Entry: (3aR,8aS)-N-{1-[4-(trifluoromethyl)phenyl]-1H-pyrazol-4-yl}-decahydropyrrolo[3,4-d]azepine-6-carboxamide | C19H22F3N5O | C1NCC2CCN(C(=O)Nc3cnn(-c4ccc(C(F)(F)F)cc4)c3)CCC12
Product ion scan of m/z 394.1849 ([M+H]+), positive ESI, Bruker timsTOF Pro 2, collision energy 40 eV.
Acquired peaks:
strong (>30%): 167.1184 [C9H15N2O+] 254.0541 [C11H7F3N3O+] 139.1234 [C8H15N2+] 122.0969 [C8H12N+]
medium (5-30%): 141.1390 [C8H17N2+] 149.1078 [C9H13N2+] 108.0813 [C7H10N+] 105.0703 [C8H9+] 124.0760 [C7H10NO+] 82.0650 [C5H8N+] 110.0967 [C7H12N+] 112.0762 96.0811 [C6H10N+] 124.1129 [C8H14N+] 150.0916 [C9H12NO+] 138.0921 [C8H12NO+] 120.0811 [C8H10N+]
weak (<5%): 70.0650 [C4H8N+] 94.0654 [C6H8N+] 93.0704 [C7H9+]
CCS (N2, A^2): 201.6
